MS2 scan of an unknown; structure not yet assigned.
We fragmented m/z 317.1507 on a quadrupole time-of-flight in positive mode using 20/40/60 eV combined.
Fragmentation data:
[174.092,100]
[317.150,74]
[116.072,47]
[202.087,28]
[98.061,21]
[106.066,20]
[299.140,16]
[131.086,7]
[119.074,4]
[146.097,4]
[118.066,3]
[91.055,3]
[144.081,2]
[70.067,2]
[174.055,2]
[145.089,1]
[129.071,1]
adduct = [M+H]+
formula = C17H20N2O4
smiles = O=C(O)C1CCN(C(=O)Cc2ccc(N3CCCC3=O)cc2)C1
name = 1-{2-[4-(2-oxopyrrolidin-1-yl)phenyl]acetyl}pyrrolidine-3-carboxylic acid
